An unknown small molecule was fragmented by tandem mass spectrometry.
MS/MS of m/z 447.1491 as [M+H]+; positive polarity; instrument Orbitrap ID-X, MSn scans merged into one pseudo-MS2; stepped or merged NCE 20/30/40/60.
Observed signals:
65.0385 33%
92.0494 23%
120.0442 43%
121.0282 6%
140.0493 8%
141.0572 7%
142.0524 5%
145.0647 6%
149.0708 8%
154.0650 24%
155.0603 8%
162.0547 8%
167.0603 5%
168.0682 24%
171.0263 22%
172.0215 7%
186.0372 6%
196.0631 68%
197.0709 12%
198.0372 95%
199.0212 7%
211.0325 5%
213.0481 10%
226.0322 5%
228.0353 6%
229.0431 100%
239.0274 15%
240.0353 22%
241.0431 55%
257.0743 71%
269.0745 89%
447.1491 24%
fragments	269.0745 C15H13N2OS+; 257.0743 C14H13N2OS+; 241.0431 C13H9N2OS+; 229.0431 C12H9N2OS+; 198.0372 C12H8NS+
formula	C24H22N4O3S
rdbe	16
groups	amide, lactam, benzene ring, pyridine
name	4-ACETAMIDO-N-[(6-ETHYL-5-OXO-5,6-DIHYDROPYRIDO[2,3-B][1,5]BENZOTHIAZEPIN-9-YL)METHYL]BENZAMIDE
smiles	CCN1C(=O)c2cccnc2Sc2cc(CNC(=O)c3ccc(NC(C)=O)cc3)ccc21
